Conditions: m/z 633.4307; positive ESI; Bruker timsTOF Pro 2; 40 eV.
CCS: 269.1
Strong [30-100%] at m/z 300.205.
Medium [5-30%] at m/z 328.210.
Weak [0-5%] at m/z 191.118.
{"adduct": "[2M+Na]+", "formula": "C16H27N5O", "precursor_ion": "C32H54N10NaO2+", "fragments": "328.210 C16H27N5NaO+", "groups": "amide", "smiles": "O=C(Cn1nnnc1C1CCCCC1)NCC1CCCCC1", "name": "2-(5-cyclohexyl-1H-1,2,3,4-tetrazol-1-yl)-N-(cyclohexylmethyl)acetamide"}
